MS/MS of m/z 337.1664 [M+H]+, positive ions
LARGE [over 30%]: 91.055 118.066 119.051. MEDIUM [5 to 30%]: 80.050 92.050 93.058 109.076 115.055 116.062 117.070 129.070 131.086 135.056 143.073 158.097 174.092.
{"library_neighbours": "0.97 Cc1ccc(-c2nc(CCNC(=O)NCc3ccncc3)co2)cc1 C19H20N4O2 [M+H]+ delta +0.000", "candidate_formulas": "C19H20N4O2 (+1.5 ppm), C14H21ClN8 (+4.0 ppm), C14H26FN2O4P (-6.8 ppm), C13H24F4O5 (+9.3 ppm), C17H30Cl2O2 (-9.4 ppm); 44 CHNOPSFCl formulas within 10 ppm", "formula": "C19H20N4O2", "smiles": "Cc1ccc(-c2nc(CCNC(=O)NCc3cccnc3)co2)cc1", "instrument": "Bruker timsTOF Pro 2", "collision_energy": "60 eV", "ccs": "177.9"}
